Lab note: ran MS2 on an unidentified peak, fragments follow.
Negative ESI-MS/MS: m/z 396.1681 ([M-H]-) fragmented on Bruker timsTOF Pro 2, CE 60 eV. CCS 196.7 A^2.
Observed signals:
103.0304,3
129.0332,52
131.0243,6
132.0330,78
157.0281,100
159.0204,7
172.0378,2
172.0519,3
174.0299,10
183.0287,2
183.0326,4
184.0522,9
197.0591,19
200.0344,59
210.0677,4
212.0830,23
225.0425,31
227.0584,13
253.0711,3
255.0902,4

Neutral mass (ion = [M-H]-): 396.1681 + 1.0073 = 397.1754 Da.
86 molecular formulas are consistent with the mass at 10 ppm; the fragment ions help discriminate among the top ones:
C20H23N5O4 +0.9 ppm, 100%
C18H25F2N5OS +1.5 ppm, 100%
C17H24FN5O5 -1.9 ppm, 98%
C18H28N3O5P -3.2 ppm, 99%
C18H28FN5S2 -4.1 ppm, 94%
Fragment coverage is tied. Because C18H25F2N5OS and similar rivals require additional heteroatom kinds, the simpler C20H23N5O4 is chosen (+0.9 ppm; RDBE 12).
With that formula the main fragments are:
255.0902 C13H11N4O2-, loss of C7H11NO2
253.0711 C13H9N4O2-, loss of C7H13NO2
227.0584 C11H7N4O2-, loss of C9H15NO2
225.0425 C11H5N4O2-, loss of C9H17NO2
212.0830 C12H10N3O-, loss of C8H12N2O3
183.0326 C9H3N4O-, loss of C11H19NO3
159.0204 C8H3N2O2-, loss of C12H19N3O2
131.0243 C7H3N2O-, loss of C13H19N3O3
103.0304 C6H3N2-, loss of C14H19N3O4
Give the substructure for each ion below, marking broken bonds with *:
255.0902 *CCC(C*)c1noc(-c2cccc3[nH]c(=O)[nH]c23)n1
253.0711 *CCC(C*)c1noc(-c2cccc3[nH]c(=O)[nH]c23)n1
131.0243 *c1cccc2[nH]c(=O)[nH]c12
Assigned: 4-(3-{1-[(oxan-4-yl)methyl]-6-oxopiperidin-3-yl}-1,2,4-oxadiazol-5-yl)-2,3-dihydro-1H-1,3-benzodiazol-2-one / C20H23N5O4 / O=C1CCC(c2noc(-c3cccc4[nH]c(=O)[nH]c34)n2)CN1CC1CCOCC1
